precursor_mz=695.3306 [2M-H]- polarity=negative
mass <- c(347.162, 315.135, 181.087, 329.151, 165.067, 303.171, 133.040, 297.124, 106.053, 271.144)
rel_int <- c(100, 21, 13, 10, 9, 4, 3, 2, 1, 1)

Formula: C18H24N2O5
Fragments: 347.162 C18H23N2O5-, 329.151 C18H21N2O4-, 315.135 C17H19N2O4-, 303.171 C17H23N2O3-, 181.087 C10H13O3-, 165.067 C8H9N2O2-
Smiles: COC(=O)Nc1ccc(NC(=O)CC2(C(=O)O)CCCCCC2)cc1
Instrument: Bruker timsTOF Pro 2
Collision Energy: 20/40/60 eV combined
Ccs: 263.5
